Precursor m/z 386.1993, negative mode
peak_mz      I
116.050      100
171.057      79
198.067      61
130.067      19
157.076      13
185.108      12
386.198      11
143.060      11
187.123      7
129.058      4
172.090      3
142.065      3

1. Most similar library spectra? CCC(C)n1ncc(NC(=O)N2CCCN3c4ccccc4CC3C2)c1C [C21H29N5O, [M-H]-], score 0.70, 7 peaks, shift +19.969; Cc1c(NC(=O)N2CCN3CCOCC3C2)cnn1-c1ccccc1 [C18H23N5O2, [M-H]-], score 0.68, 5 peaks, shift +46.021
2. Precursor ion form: [M-H]-
3. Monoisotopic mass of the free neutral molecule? 387.2059
4. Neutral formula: C23H25N5O
5. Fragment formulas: 198.067 C11H8N3O-; 187.123 C12H15N2-; 185.108 C12H13N2-; 171.057 C10H7N2O-; 157.076 C10H9N2-; 143.060 C9H7N2-; 130.067 C9H8N-; 116.050 C8H6N-
6. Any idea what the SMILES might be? Cc1c(NC(=O)N2CCCN3c4ccccc4CC3C2)cnn1-c1ccccc1
7. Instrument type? Bruker timsTOF Pro 2
8. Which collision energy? 40 eV
9. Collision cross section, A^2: 204.2
